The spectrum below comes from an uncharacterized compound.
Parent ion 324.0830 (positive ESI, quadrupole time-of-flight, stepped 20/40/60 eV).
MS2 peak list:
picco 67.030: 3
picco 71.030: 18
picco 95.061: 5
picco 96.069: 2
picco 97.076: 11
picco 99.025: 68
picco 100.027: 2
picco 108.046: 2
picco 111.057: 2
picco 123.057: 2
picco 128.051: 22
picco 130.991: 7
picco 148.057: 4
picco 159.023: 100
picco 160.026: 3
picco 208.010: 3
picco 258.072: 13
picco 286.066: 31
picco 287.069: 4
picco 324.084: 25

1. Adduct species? [M+H]+
2. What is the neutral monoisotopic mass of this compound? 323.0751
3. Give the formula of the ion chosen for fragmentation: C11H16F2N3O4S+
4. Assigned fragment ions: 148.057 C6H8F2NO+, 130.991 C3H3N2O2S+, 128.051 C6H7FNO+, 99.025 C5H4FO+, 97.076 C5H9N2+, 71.030 C4H4F+
5. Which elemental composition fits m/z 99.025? C5H4FO+
6. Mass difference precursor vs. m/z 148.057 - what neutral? C5H8N2O3S
7. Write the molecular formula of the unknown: C11H15F2N3O4S
8. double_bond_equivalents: 5
9. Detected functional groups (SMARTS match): carboxylic acid, sulfonamide, piperidine, pyrazole
10. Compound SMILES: CCn1cc(S(=O)(=O)N2CCC(F)(F)C(C(=O)O)C2)cn1
